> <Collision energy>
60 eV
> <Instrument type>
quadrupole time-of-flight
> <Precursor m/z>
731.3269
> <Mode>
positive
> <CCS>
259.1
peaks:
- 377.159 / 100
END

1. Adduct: [2M+Na]+
2. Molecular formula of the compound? C19H22N4O3
3. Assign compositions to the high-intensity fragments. 377.159 C19H22N4NaO3+
